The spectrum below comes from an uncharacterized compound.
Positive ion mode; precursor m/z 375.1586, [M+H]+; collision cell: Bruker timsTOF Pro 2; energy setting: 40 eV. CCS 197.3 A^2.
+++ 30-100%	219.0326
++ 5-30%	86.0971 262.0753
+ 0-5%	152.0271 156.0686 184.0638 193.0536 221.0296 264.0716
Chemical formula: C19H23ClN4O2. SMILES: Cc1c(C(=O)NC(C)C(=O)N2CCCCC2)cnn1-c1ccccc1Cl.
